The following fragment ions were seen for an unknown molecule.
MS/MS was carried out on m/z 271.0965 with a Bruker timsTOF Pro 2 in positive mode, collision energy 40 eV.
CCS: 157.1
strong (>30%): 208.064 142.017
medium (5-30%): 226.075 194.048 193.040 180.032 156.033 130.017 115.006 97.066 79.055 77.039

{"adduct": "[M+H]+", "precursor_ion": "C11H16ClN4O2+", "fragments": "226.075 C10H13ClN3O+; 208.064 C10H11ClN3+; 194.048 C9H9ClN3+; 142.017 C5H5ClN3+; 130.017 C4H5ClN3+", "neutral_losses": "CH3NO (formamide (or NH3 + CO)) to 226.075", "formula": "C11H15ClN4O2", "groups": "amide; alcohol; piperidine; pyrimidine; aryl chloride", "name": "2-[1-(5-chloropyrimidin-2-yl)piperidin-4-yl]-2-hydroxyacetamide", "smiles": "NC(=O)C(O)C1CCN(c2ncc(Cl)cn2)CC1"}
